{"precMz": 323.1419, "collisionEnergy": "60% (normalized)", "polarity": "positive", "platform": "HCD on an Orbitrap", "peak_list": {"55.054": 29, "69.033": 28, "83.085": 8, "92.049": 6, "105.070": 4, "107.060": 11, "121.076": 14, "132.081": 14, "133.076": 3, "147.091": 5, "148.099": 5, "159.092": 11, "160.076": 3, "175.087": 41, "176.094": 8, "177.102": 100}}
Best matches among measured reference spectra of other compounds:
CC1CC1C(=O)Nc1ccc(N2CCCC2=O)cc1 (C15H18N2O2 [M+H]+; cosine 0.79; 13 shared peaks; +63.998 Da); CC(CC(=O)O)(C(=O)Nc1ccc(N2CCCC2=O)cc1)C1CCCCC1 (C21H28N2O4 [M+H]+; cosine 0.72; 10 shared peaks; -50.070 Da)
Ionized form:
[M+H]+
Formulas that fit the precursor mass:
C15H24ClFO4 (-0.3 ppm), C16H22N2O3S (-1.5 ppm), C8H21ClF2N6O3 (+4.5 ppm); 22 CHNOPSFCl formulas within 5 ppm
Chemical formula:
C16H22N2O3S
Fragment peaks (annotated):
177.102 C10H13N2O+; 175.087 C10H11N2O+; 132.081 C9H10N+; 69.033 C4H5O+; 55.054 C4H7+
Groups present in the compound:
lactam; aniline nitrogen; sulfonamide; benzene ring
Q: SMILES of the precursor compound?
O=C1CCCN1c1ccc(NS(=O)(=O)C2CCCCC2)cc1
